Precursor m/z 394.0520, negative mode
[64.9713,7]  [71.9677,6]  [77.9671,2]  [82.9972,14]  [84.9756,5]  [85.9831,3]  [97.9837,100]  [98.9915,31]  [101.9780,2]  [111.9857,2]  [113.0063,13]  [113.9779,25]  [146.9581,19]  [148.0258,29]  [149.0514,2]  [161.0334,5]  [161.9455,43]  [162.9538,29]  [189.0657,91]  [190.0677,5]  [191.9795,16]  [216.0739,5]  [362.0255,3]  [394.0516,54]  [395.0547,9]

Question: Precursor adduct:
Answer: [M-H]-
Question: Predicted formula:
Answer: C14H16F3N3O3S2
Question: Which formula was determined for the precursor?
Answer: C14H15F3N3O3S2-
Question: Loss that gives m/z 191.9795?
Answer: C9H9F3N2
Question: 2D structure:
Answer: COc1ccsc1S(=O)(=O)NCC1CCc2nc(C(F)(F)F)cn2C1
Question: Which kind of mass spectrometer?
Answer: Bruker timsTOF Pro 2
Question: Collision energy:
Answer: 40 eV
Question: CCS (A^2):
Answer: 185.1
